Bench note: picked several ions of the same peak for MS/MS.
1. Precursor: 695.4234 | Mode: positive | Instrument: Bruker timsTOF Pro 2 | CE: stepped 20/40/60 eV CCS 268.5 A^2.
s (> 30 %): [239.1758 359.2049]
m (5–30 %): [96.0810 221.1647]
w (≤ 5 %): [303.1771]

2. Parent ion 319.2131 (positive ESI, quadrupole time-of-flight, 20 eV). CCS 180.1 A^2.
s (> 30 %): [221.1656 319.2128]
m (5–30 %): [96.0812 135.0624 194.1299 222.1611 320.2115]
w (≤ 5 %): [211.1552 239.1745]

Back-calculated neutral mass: 336.2171 from 695.4234 as [2M+Na]+; 336.2164 from 319.2131 as [M+H-H2O]+.
Anyone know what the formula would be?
C17H28N4O3
Product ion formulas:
from the [M+H-H2O]+ precursor, 239.1745 C13H23N2O2+; 221.1656 C13H21N2O+; 211.1552 C10H19N4O+; 194.1299 C10H16N3O+; 96.0812 C6H10N+
Name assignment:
N-{1-[(5-ethyl-1,2,4-oxadiazol-3-yl)methyl]piperidin-3-yl}-2-(1-hydroxycyclopentyl)acetamide
SMILES:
o1nc(CN2CCCC(NC(=O)CC3(O)CCCC3)C2)nc1CC
